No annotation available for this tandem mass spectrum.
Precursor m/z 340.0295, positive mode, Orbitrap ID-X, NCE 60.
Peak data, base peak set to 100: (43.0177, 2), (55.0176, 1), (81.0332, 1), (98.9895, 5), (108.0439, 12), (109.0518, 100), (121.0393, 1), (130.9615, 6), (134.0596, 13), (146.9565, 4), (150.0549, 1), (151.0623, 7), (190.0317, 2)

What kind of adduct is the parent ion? [M+H]+. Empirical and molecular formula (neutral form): C14H13NO5S2. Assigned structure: CC(=O)Oc1ccc(N(C(C)=O)S(=O)(=O)c2cccs2)cc1.
